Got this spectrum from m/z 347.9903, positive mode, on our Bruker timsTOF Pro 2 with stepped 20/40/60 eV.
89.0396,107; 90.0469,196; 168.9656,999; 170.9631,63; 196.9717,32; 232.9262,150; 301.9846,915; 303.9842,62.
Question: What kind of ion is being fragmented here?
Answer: [M+H]+
Question: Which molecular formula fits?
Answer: C12H14BrNO4S
Question: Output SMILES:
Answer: Cc1ccc(Br)cc1S(=O)(=O)N1CCCC1C(=O)O
Question: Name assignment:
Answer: (2S)-1-(5-bromo-2-methylbenzenesulfonyl)pyrrolidine-2-carboxylic acid
